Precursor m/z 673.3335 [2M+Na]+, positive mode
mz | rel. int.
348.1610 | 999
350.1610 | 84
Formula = C17H27NO3S
Precursor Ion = C34H54N2NaO6S2+
Fragments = 348.1610 C17H27NNaO3S+
Smiles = CS(=O)(=O)CC1(CNC(=O)C2C3CC4CC(C3)CC2C4)CC1
Instrument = Bruker timsTOF Pro 2
Collision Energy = 60 eV
Ccs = 258.5
